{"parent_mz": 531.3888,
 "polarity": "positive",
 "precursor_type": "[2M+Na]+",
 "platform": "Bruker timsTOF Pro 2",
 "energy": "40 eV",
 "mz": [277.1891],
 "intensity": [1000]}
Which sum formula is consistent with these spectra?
C14H26N2O2
